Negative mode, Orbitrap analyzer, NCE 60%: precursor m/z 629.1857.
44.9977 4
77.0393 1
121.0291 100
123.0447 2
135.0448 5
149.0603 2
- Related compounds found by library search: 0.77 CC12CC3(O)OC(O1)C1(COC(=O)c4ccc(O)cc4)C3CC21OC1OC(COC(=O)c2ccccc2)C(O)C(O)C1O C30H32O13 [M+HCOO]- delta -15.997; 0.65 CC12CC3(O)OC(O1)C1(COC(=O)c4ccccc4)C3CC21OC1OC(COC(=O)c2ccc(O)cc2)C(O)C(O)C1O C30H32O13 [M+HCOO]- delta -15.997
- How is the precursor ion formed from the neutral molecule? [M+HCOO]-
- Elemental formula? C30H32O12
- Exercise: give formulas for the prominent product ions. 135.0448 C8H7O2-; 121.0291 C7H5O2-; 44.9977 CHO2-
- Which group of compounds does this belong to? Terpene glycosides
- Where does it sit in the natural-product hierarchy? Terpenoids > Monoterpenoids
- Which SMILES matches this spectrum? CC12CC3(O)OC(O1)C1(COC(=O)c4ccccc4)C3CC21OC1OC(COC(=O)c2ccccc2)C(O)C(O)C1O
- Identified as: Benzoylpaeoniflorin
